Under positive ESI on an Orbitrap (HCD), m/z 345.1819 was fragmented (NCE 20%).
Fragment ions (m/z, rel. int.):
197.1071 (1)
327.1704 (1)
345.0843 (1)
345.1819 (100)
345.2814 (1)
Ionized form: [M+H]+
Candidate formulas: C20H20N6 (-0.9 ppm), C9H25FN8O3S (-2.4 ppm), C17H21FN6O (-4.3 ppm); 27 CHNOPSFCl formulas within 5 ppm
Based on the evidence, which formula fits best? C20H20N6
Groups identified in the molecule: pyridine, piperidine, imidazole
Report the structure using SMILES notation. Cn1c(N2CCC(c3ccc4cccnc4n3)CC2)nc2cccnc21
